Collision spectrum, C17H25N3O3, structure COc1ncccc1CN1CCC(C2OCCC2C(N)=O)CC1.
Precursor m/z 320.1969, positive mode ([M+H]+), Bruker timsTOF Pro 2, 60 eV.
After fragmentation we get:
92.050 100 C6H6N+
94.066 18 C6H8N+
122.061 10 C7H8NO+
65.040 5 C5H5+
78.035 4 C5H4N+
CCS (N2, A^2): 176.1
